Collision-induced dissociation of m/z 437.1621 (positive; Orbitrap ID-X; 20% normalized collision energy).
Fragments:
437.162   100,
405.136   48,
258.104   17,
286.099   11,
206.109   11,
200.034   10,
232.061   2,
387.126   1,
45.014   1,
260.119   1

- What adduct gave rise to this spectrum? [M+H]+
- Give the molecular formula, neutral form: C23H21FN4O4
- 2D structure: CCc1c(-c2ccc(F)cc2)nn2c1NC(=O)C2CC(=O)Nc1ccccc1C(=O)OC
